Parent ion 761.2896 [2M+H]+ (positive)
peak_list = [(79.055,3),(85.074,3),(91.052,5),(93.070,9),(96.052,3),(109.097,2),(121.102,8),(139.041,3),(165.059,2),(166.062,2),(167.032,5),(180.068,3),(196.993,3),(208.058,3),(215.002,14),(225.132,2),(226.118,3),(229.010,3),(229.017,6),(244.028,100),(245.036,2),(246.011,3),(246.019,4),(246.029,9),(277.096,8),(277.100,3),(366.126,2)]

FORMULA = C18H24N2O5S
GROUPS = amide, methoxy, sulfonamide, benzene ring
SMILES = COc1ccc(S(N)(=O)=O)c(OC)c1C(=O)N1CC2(CCC2)C1C1CC1
INSTRUMENT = Bruker timsTOF Pro 2
COLLISION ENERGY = 60 eV
CCS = 263.9
